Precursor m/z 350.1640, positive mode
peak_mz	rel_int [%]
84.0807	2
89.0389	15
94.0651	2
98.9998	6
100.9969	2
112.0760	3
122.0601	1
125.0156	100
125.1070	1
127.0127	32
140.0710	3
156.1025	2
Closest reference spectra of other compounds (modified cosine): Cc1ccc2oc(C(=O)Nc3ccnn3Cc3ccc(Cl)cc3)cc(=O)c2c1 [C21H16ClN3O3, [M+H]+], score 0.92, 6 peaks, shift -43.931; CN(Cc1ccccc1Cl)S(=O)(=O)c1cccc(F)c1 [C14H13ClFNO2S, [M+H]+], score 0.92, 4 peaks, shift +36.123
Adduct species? [M+H]+
Neutral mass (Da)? 349.1557
Formulas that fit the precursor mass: C18H24ClN3O2 (+2.9 ppm), C14H22F3N5S (+5.5 ppm), C15H28ClN3O2S (-6.7 ppm), C12H24F4N3O2P (+7.2 ppm); 52 CHNOPSFCl formulas within 10 ppm
Molecular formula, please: C18H24ClN3O2
Annotate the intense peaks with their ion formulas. 140.0710 C7H10NO2+, 125.0156 C7H6Cl+, 89.0389 C7H5+
What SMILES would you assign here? CN1CCC(C(=O)N2CCN(Cc3ccc(Cl)cc3)CC2)CC1=O
Which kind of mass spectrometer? Bruker timsTOF Pro 2
Energy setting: 60 eV
Collision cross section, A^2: 178.2
